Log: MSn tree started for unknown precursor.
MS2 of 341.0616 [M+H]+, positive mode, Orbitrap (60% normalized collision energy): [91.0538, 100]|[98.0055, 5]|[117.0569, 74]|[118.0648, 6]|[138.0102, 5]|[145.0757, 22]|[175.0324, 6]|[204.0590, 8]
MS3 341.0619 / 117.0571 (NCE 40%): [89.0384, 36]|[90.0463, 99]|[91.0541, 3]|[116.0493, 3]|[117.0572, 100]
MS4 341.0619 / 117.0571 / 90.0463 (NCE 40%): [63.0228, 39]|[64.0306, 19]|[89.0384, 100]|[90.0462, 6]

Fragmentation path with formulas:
C17H14ClN4S+, minus C9H7ClN3S gives C8H7N+, minus CHN gives C7H6+
Best-fit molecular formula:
C17H13ClN4S
Report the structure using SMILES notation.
Clc1ccc(C2=CSc3nnc(Cc4ccccc4)n3N2)cc1
